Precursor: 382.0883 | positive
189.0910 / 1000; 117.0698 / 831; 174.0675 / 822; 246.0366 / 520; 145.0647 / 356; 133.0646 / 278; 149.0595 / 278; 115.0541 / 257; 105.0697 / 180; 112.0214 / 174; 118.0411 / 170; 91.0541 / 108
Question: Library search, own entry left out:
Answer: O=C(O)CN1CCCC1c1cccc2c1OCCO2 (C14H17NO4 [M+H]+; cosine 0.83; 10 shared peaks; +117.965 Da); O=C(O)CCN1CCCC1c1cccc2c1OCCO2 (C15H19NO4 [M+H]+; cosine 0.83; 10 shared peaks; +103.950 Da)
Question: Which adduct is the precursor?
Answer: [M+H]+
Question: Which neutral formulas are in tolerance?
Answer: C11H26Cl2N3O3PS (+0.2 ppm), C16H19N3O4S2 (-1.8 ppm), C11H22F2NO7PS (-3.3 ppm), C14H20ClNO9 (-4.3 ppm); 75 CHNOPSFCl formulas within 5 ppm
Question: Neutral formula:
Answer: C16H19N3O4S2
Question: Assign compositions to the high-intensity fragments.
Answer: 246.0366 C8H12N3O2S2+, 189.0910 C12H13O2+, 174.0675 C11H10O2+, 149.0595 C9H9O2+, 145.0647 C10H9O+, 133.0646 C9H9O+, 117.0698 C9H9+, 115.0541 C9H7+
Question: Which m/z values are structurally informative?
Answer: 91.0541 = benzyl/tropylium
Question: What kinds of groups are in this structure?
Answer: sulfonamide, benzene ring, pyrrolidine, thiazole
Question: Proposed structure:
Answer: C1(c2ccc3c(c2)OCCO3)CCCN1c1nc(C)c(S(N)(=O)=O)s1
Question: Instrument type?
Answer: Orbitrap ID-X
Question: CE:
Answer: NCE 60%
